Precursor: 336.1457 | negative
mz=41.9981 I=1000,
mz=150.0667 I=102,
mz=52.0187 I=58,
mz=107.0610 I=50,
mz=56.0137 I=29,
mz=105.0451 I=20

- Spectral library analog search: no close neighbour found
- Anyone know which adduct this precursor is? [M-H]-
- Possible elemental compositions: C17H23NO6 (+1.3 ppm), C18H19N5O2 (-2.7 ppm), C9H21FN9O2P (-3.0 ppm); 19 CHNOPSFCl formulas within 5 ppm
- Which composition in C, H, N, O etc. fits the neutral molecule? C18H19N5O2
- Which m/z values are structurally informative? 41.9981 = cyanate
- Present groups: amide; benzene ring; pyrazole
- Top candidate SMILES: c1cccc(-c2noc(CC(C)NC(=O)c3n[nH]c4c3CCC4)n2)c1
- Which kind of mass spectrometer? Orbitrap ID-X
- Energy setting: NCE 60%
